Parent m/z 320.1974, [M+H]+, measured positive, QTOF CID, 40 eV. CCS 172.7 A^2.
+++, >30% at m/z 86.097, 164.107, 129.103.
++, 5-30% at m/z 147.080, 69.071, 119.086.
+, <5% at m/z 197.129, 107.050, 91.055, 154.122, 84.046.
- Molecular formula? C17H25N3O3
- Translate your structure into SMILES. CCC(C)C(NC(N)=O)C(=O)N1Cc2ccccc2OCC1C
